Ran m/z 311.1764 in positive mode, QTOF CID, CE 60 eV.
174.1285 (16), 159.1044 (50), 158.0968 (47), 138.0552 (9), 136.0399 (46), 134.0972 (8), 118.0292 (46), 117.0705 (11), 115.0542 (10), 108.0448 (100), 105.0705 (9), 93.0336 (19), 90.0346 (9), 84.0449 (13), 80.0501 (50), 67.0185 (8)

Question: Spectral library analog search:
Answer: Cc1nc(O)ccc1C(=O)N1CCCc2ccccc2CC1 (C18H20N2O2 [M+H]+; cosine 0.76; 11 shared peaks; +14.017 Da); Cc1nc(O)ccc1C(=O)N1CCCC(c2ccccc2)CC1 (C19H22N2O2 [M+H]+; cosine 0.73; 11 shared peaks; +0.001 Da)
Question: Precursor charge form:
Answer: [M+H]+
Question: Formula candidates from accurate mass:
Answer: C16H23FN2O3 (-0.5 ppm), C10H24FN6O2P (+2.9 ppm), C19H22N2O2 (+3.2 ppm), C16H26ClF3 (+5.2 ppm); 26 CHNOPSFCl formulas within 10 ppm
Question: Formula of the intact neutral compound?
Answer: C19H22N2O2
Question: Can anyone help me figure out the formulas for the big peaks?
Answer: 174.1285 C12H16N+, 159.1044 C11H13N+, 158.0968 C11H12N+, 136.0399 C7H6NO2+, 118.0292 C7H4NO+, 108.0448 C6H6NO+, 93.0336 C6H5O+, 80.0501 C5H6N+
Question: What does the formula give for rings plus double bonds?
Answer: 10
Question: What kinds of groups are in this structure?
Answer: amide; benzene ring; pyridine
Question: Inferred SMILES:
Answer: Cc1nc(O)ccc1C(=O)N1CCc2cc(C(C)C)ccc2C1
